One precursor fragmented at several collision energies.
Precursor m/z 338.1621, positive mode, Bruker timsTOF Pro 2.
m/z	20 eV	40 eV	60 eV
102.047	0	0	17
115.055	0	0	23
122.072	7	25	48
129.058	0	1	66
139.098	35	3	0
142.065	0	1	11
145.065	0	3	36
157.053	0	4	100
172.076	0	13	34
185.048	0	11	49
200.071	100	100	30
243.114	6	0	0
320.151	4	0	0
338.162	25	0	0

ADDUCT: [M+H]+
FRAGMENTS: 200.071 C12H10NO2+, 172.076 C11H10NO+, 142.065 C10H8N+, 139.098 C6H11N4+, 129.058 C9H7N+, 122.072 C6H8N3+
FORMULA: C18H19N5O2
SMILES: COc1cccc(-c2c[nH]cc2C(=O)NCCNc2ncccn2)c1
